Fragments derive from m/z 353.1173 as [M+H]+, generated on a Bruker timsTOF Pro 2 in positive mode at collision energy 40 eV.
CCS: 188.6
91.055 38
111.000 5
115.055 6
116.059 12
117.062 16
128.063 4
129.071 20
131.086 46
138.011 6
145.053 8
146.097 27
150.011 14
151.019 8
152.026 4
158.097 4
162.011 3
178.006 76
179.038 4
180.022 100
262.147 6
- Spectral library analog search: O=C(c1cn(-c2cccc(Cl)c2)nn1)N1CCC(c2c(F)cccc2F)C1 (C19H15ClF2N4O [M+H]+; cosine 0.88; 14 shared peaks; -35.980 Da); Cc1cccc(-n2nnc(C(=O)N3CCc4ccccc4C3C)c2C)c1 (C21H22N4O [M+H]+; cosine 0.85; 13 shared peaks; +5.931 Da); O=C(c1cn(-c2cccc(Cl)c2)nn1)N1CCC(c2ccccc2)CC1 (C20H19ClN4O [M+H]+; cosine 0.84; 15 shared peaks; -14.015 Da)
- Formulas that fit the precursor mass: C8H20Cl2F2N8O (-1.4 ppm), C19H17ClN4O (+2.7 ppm), C18H17N4O2P (+3.2 ppm), C8H23Cl2FN8S (-7.7 ppm); 102 CHNOPSFCl formulas within 10 ppm
- What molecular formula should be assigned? C19H17ClN4O
- What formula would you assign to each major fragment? 146.097 C10H12N+, 131.086 C10H11+, 129.071 C10H9+, 115.055 C9H7+, 91.055 C7H7+
- Structure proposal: O=C(c1cn(-c2cccc(Cl)c2)nn1)N1CCC(c2ccccc2)C1
